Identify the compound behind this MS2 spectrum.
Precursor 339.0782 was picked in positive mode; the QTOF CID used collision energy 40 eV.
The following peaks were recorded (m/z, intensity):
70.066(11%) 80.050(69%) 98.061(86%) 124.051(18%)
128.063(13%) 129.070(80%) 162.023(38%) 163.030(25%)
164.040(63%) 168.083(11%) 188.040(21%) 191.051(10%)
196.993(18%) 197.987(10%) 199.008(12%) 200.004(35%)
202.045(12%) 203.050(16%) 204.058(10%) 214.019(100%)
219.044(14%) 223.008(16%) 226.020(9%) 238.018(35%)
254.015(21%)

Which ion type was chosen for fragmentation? [M+H]+. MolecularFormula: C15H16Cl2N4O. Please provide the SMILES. CC1c2c(Cl)cc(Cl)cc2CCN1C(=O)c1cn(CC)nn1.
